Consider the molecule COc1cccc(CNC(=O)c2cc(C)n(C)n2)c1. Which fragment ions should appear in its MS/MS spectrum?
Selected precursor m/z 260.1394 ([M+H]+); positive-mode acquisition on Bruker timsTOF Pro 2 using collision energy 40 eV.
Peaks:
high: m/z 91.0552 [C7H7+]; 121.0657 [C8H9O+]; 123.0561 [C6H7N2O+]
mid: m/z 77.0396 [C6H5+]; 106.0424
low: m/z 78.0469 [C6H6+]
